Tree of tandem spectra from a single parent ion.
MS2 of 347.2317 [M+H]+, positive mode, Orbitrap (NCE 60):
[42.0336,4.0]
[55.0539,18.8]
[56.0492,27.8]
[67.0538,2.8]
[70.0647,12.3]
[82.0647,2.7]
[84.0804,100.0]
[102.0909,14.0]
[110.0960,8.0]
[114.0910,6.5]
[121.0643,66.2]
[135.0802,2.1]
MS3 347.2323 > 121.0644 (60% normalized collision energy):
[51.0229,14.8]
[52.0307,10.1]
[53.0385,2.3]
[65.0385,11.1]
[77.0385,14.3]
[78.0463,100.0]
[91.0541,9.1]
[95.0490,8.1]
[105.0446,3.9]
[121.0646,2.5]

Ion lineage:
C20H31N2O3+ -(C12H22N2O2)-> C8H9O+
- Provide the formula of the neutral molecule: C20H30N2O3
- Give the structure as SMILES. C(Cc1ccc(OC)cc1)C(=O)N1CCC(N2CCC(OC)C2)CC1
